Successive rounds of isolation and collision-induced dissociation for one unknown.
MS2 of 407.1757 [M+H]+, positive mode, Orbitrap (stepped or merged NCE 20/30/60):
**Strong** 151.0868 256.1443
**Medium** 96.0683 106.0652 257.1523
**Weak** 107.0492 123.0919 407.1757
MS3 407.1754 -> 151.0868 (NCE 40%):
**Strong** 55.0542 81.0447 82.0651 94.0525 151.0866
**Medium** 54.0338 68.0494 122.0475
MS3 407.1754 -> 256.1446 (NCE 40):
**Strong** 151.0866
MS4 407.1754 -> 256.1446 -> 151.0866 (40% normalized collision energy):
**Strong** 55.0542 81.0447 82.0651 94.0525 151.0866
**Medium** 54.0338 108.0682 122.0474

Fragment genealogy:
C19H27N4O4S+ -(C11H16N2O3S)-> C8H11N2O+
C19H27N4O4S+ -(C4H9NO3S)-> C15H18N3O+ -(C7H7N)-> C8H11N2O+
Molecular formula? C19H26N4O4S. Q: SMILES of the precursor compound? CCCc1cc(C(=O)Nc2ccc(CS(=O)(=O)N3CCOCC3)cc2)n(C)n1.
